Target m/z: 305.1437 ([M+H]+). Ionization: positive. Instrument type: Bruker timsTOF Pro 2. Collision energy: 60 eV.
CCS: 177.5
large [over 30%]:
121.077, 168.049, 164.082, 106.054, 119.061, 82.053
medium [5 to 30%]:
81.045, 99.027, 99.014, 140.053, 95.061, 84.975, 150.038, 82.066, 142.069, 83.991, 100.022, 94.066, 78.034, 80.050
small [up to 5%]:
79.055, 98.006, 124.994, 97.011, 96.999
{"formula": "C15H20N4OS", "smiles": "CC(C)Cc1nc(C(=O)NC2CCc3nccn3C2)cs1"}
